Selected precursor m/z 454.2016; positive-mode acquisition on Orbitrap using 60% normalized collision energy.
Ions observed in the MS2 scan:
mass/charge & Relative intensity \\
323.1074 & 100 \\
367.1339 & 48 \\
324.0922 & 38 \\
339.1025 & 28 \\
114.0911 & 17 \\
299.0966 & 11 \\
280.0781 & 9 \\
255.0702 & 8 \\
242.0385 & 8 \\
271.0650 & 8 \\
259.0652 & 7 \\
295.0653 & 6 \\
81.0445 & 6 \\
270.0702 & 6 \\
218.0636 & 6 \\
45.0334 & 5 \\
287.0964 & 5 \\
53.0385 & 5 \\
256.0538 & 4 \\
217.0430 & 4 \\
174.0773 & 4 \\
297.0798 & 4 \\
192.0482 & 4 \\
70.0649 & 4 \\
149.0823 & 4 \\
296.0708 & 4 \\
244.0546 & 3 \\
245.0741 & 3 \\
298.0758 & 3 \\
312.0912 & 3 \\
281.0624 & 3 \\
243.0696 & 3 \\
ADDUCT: [M+H]+
NEUTRAL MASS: 453.1947
NEUTRAL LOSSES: C4H9NO (morpholine) to 367.1339
FORMULA: C22H27N7O2S
RDBE: 13
GROUPS: lactam; tertiary amine; aniline nitrogen; morpholine; thiophene; pyrazole; pyrimidine
SMILES: Cn1nccc1Nc1nccc(-c2cc3c(s2)C(C)(C)N(CCN2CCOCC2)C3=O)n1
